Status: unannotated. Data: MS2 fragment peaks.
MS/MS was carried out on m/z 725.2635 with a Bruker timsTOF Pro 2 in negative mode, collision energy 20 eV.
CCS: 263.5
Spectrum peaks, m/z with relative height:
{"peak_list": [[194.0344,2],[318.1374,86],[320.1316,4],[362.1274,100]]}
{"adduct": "[2M-H]-", "fragments": "362.1274 C18H21ClN3O3-, 318.1374 C17H21ClN3O-", "formula": "C18H22ClN3O3", "groups": "carboxylic acid, amide, benzene ring, pyrazole, aryl chloride", "smiles": "CCC(NC(=O)Cc1c(C)nn(C)c1C)(C(=O)O)c1ccc(Cl)cc1"}
